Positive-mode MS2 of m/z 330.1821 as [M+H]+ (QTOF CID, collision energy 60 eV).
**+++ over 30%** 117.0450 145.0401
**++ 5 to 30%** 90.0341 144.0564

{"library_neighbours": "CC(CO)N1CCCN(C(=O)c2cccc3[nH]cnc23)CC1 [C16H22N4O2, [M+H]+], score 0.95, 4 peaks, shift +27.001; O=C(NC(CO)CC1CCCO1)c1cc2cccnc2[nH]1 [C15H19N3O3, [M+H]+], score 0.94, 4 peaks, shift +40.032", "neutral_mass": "329.1739", "formula": "C18H23N3O3", "precursor_ion": "C18H24N3O3+", "smiles": "COC1CCCC1C1COCCN1C(=O)c1cccc2[nH]cnc12"}
